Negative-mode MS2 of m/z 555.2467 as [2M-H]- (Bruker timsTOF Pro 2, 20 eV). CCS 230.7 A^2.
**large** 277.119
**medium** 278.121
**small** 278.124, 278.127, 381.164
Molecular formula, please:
C14H18N2O4
